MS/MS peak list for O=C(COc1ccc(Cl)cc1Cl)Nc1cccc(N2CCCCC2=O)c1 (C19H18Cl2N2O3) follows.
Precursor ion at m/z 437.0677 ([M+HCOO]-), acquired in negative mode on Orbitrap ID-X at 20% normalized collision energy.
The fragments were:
(391.0614 | 100); (160.9558 | 33); (200.9506 | 5); (333.0556 | 4)
